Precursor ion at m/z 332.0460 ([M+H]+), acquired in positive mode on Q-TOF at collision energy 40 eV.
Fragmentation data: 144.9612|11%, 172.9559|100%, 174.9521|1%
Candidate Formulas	C14H15Cl2NO4 (+2.7 ppm), C11H12ClFN5O2P (-4.2 ppm), C8H15FN3O6PS (-4.8 ppm), C11H19Cl2NO4S (-7.4 ppm); 88 CHNOPSFCl formulas within 10 ppm
Formula	C14H15Cl2NO4
Fragments	172.9559 C7H3Cl2O+; 144.9612 C6H3Cl2+
Rdbe	7
Groups	carboxylic acid; amide; benzene ring; aryl chloride
Smiles	O=C(O)CN(C(=O)c1ccc(Cl)cc1Cl)C1CCOCC1
